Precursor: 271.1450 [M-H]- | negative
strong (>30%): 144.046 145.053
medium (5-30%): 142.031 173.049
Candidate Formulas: C16H20N2O2 (-0.7 ppm), C9H20N8S (-3.3 ppm), C9H17FN8O (+4.9 ppm), C14H19F3N2 (+8.2 ppm), C12H16N8 (+9.1 ppm); 16 CHNOPSFCl formulas within 10 ppm
Formula: C16H20N2O2
Smiles: COc1ccc2[nH]c(C)c(C(=O)N3CCCCC3)c2c1
Name: 5-methoxy-2-methyl-3-(piperidine-1-carbonyl)-1H-indole
Instrument: Bruker timsTOF Pro 2
Collision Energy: 60 eV
Ccs: 167.3
